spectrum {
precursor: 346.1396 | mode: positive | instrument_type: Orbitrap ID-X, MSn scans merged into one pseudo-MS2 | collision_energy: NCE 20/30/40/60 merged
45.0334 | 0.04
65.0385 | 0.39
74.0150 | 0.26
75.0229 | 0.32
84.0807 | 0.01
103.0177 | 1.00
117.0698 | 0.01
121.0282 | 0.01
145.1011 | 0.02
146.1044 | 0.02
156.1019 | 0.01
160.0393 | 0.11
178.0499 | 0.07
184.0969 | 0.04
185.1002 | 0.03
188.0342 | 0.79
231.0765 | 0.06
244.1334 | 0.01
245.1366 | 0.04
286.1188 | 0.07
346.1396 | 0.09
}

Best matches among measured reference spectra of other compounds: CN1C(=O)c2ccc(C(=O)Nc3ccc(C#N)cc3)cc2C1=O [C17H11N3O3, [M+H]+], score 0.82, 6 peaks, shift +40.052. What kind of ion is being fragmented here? [M+H]+. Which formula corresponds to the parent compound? C17H19N3O5. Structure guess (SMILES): C1CN(C(=O)COC)CCN1C(=O)c1ccc2c(c1)C(=O)N(C)C2=O.
